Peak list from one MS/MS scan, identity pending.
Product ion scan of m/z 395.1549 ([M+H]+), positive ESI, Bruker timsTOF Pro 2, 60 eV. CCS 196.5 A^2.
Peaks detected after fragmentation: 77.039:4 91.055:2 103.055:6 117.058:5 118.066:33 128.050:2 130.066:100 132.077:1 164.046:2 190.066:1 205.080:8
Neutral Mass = 394.1463
Precursor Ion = C21H23N4O2S+
Fragments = 205.080 C11H13N2S+; 130.066 C9H8N+; 118.066 C8H8N+; 117.058 C8H7N+; 103.055 C8H7+; 77.039 C6H5+
Diagnostic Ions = 91.055 = benzyl/tropylium, 77.039 = phenyl
Formula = C21H22N4O2S
Rdbe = 13
Groups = amide, aniline nitrogen, nitrile, benzene ring, thiophene
Smiles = N#Cc1c(NC(=O)CN2c3ccccc3CC2C(N)=O)sc2c1CCCCC2
